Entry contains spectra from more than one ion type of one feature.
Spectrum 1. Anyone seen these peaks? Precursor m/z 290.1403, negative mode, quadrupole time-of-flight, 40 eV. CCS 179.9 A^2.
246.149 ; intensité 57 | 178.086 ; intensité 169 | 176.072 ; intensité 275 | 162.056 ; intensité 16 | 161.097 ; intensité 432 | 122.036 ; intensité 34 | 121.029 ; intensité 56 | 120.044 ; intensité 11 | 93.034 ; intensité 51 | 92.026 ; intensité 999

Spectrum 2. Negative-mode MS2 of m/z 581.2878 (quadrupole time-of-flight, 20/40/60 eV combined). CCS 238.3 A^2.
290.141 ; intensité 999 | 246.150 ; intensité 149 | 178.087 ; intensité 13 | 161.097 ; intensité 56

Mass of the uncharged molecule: 291.1476 from 290.1403 as [M-H]-; 291.1475 from 581.2878 as [2M-H]-.
- From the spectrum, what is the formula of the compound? C16H21NO4
- What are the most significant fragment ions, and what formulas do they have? from the [M-H]- precursor, 246.149 C15H20NO2-, 178.086 C10H12NO2-, 176.072 C10H10NO2-, 161.097 C11H13O-, 92.026 C6H4O-
- Structure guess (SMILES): C1(Oc2cccc(C(=O)NC(CC)C(=O)O)c2)CCCC1
